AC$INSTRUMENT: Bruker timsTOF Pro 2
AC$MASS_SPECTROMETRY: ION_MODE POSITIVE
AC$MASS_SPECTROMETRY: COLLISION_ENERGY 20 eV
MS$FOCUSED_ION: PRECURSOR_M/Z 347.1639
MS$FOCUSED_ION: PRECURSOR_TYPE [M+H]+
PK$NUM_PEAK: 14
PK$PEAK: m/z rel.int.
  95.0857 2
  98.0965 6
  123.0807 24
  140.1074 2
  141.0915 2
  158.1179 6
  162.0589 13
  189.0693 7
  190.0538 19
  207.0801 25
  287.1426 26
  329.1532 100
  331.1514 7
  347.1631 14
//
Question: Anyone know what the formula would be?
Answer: C15H26N2O5S
Question: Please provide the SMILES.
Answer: C1CCCC(CC(=O)O)(NC(=O)C2CCN(S(C)(=O)=O)CC2)C1
